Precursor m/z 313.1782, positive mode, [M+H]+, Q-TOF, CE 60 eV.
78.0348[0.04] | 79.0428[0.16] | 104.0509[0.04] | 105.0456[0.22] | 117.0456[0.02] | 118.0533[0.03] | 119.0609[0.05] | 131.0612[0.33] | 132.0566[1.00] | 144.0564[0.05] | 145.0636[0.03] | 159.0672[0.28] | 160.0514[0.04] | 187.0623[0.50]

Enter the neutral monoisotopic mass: 312.1699. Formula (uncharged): C16H20N6O. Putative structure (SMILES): c1cc(-n2cc(NC(=O)N3CC(N)C4(CCC4)C3)cn2)ccn1.
